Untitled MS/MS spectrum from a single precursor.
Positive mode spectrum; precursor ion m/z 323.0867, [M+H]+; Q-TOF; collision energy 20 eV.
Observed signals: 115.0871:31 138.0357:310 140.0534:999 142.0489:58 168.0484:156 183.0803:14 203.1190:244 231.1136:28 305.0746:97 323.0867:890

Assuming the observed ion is [M+H]+, M is 323.0867 - 1.0073 = 322.0794 Da.
Taking C15H15FN2O3S from the 86 candidates at 10 ppm (+2.1 ppm error, RDBE 9).
Annotated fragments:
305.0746 C15H14FN2O2S+, loss of water (H2O)
140.0534 C7H10NS+, loss of C8H6FNO3
138.0357 C7H5FNO+, loss of C8H11NO2S
Candidate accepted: CC(C)c1nc(CC(=O)Nc2ccc(F)c(C(=O)O)c2)cs1, C15H15FN2O3S.
